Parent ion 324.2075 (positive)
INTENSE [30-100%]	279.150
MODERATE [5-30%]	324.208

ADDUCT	[M+H]+
FORMULA	C20H25N3O
SMILES	CN(C)CC1CCCCN1C(=O)c1cncc(-c2ccccc2)c1
INSTRUMENT	Bruker timsTOF Pro 2
COLLISION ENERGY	20 eV
CCS	186.6
